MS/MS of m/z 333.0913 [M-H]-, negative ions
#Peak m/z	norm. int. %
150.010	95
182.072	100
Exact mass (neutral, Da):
334.0985
Elemental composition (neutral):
C19H15ClN4
Notes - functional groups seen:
benzene ring; pyrazole; pyrimidine; aryl chloride
2D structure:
Cc1ccc(-c2cc3ncc(-c4ccc(Cl)cc4)c(N)n3n2)cc1
Instrument:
Orbitrap ID-X
CE:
NCE 60
